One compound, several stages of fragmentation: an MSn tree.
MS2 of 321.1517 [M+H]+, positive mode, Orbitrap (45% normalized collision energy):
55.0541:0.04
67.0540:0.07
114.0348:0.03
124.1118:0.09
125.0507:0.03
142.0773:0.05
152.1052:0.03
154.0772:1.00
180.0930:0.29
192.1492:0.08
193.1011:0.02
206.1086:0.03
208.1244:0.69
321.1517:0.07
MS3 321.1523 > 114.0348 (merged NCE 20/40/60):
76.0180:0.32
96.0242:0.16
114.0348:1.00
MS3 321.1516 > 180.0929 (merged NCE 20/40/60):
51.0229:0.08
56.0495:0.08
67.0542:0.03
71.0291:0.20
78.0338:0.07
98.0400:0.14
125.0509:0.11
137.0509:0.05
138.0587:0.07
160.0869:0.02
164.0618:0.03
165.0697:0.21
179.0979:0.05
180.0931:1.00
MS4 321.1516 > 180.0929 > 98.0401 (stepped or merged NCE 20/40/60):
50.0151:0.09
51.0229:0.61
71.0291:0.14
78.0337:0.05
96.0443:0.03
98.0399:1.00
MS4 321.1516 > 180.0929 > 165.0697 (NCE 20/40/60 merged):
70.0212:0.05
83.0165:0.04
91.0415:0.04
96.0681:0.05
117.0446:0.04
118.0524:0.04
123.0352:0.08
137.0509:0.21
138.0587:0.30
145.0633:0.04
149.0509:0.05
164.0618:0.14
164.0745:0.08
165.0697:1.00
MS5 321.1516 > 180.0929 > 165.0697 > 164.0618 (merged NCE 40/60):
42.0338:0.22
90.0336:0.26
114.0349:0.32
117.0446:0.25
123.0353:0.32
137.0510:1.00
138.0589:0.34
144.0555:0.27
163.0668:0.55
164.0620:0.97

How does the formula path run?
C16H19F2N4O+ -(C11H14FN3)-> C5H5FNO+
C16H19F2N4O+ -(C7H8FNO)-> C9H11FN3+ -(C4H6N2)-> C5H5FN+
C16H19F2N4O+ -(C7H8FNO)-> C9H11FN3+ -(CH3)-> C8H8FN3+ -(H)-> C8H7FN3+
Q: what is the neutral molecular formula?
C16H18F2N4O
Structure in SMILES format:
CCc1ncnc(N2CCC(COc3ccc(F)cn3)C2)c1F
